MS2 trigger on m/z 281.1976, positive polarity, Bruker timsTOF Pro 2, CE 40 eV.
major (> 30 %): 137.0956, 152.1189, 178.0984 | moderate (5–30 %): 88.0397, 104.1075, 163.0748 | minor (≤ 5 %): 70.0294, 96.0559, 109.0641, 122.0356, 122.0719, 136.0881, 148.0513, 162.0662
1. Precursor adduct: [M+H]+
2. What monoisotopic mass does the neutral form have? 280.1899
3. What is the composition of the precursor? C14H25N4O2+
4. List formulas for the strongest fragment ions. 178.0984 C9H12N3O+, 152.1189 C8H14N3+, 88.0397 C3H6NO2+
5. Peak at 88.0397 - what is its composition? C3H6NO2+
6. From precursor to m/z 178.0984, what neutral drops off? C5H13NO
7. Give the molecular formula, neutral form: C14H24N4O2
8. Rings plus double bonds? 5
9. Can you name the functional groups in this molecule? alcohol; urea
10. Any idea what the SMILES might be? CC(C)N(CCO)C(=O)Nc1ccc(C(C)(C)C)nn1
